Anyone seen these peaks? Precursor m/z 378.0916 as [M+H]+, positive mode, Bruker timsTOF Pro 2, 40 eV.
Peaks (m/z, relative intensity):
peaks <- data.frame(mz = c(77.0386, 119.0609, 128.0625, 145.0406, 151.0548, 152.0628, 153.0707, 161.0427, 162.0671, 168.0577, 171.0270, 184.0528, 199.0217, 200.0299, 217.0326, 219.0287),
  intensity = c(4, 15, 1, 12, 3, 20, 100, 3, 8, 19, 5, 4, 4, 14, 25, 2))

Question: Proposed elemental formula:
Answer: C20H15N3O3S
Question: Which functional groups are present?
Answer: aniline nitrogen; sulfonamide; benzene ring
Question: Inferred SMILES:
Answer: c1cccc(-c2ccccc2)c1S(=O)(=O)Nc1nnc(-c2ccccc2)o1
Question: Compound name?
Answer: N-(5-phenyl-1,3,4-oxadiazol-2-yl)-[1,1'-biphenyl]-2-sulfonamide
